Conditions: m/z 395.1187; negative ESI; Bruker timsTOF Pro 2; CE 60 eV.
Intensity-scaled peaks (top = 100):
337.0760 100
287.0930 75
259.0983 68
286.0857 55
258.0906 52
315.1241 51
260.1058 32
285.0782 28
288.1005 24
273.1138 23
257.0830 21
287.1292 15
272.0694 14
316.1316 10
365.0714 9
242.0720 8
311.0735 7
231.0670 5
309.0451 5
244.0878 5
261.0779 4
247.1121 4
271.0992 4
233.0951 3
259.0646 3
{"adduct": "[M-H]-", "formula": "C20H20N4O3S", "smiles": "c1(S(C)(=O)=O)ccc2ncnc(Nc3ccc4c(c3)CCC(=O)N4CC)c2c1"}
